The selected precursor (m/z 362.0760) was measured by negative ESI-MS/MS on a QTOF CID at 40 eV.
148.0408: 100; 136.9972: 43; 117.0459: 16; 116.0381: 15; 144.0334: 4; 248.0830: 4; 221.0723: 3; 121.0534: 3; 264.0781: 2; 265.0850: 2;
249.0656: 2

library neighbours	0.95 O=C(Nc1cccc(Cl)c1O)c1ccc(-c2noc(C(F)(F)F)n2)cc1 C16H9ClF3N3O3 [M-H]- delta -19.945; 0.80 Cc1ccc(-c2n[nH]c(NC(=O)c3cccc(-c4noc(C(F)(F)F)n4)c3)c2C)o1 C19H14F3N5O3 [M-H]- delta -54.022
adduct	[M-H]-
formula	C17H12F3N3O3
smiles	C(F)(F)(F)c1nc(-c2ccc(C(=O)Nc3cc(C)ccc3O)cc2)no1
name	N-(2-hydroxy-5-methylphenyl)-4-[5-(trifluoromethyl)-1,2,4-oxadiazol-3-yl]benzamide
